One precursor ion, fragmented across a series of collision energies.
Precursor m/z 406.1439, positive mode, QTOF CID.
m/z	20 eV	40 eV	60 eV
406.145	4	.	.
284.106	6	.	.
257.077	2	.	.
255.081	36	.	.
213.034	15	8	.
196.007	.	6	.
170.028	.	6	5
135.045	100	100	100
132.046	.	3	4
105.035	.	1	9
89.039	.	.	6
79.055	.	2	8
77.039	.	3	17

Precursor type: [M+H]+. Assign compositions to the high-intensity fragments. 135.045 C8H7O2+, 77.039 C6H5+. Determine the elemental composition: C19H23N3O5S. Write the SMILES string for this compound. c1c(CNC(=O)NCc2cccc(S(=O)(=O)NC(C)C)c2)ccc2c1OCO2. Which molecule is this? 3-[(1,3-dioxaindan-5-yl)methyl]-1-({3-[(propan-2-yl)sulfamoyl]phenyl}methyl)urea.
